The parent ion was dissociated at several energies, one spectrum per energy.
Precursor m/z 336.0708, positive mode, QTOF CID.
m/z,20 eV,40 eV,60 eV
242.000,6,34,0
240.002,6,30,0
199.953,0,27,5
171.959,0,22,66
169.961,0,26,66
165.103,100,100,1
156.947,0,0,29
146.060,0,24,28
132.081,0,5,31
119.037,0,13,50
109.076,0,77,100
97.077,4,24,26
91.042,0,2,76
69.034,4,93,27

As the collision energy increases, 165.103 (C9H13N2O+) gives way to 109.076 (C6H9N2+) as the dominant ion.
Question: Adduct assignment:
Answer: [M+H]+
Question: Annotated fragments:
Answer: 240.002 C10H11BrNO+, 169.961 C6H5BrN+, 165.103 C9H13N2O+, 146.060 C9H8NO+, 132.081 C9H10N+, 119.037 C7H5NO+, 109.076 C6H9N2+, 97.077 C5H9N2+
Question: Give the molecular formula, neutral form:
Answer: C15H18BrN3O
Question: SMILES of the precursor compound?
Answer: Cc1cc(C)n(CC(C)C(=O)Nc2ccccc2Br)n1
